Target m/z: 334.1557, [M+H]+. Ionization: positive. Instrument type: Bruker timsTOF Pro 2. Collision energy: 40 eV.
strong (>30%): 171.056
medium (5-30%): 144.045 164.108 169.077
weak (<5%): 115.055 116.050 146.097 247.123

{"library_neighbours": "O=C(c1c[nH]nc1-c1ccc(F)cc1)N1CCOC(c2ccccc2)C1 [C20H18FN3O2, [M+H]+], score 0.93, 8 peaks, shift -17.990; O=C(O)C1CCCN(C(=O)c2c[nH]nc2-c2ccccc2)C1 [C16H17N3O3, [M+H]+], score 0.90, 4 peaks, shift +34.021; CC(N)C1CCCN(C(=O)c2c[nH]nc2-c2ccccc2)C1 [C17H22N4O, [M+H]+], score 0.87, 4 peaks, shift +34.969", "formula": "C20H19N3O2", "precursor_ion": "C20H20N3O2+", "fragments": "171.056 C10H7N2O+; 164.108 C10H14NO+; 144.045 C9H6NO+", "rdbe": "13", "smiles": "O=C(c1c[nH]nc1-c1ccccc1)N1CCOC(c2ccccc2)C1"}
